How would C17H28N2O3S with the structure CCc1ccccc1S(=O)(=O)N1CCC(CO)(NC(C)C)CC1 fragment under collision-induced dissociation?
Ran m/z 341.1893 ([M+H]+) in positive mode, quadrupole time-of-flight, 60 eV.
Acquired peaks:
mzs = [77.039, 79.055, 82.065, 83.050, 84.081, 91.055, 94.066, 96.081, 103.055, 105.071, 112.076];
intensities = [608, 568, 26, 33, 55, 30, 70, 56, 477, 1000, 23];
CCS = 176.4
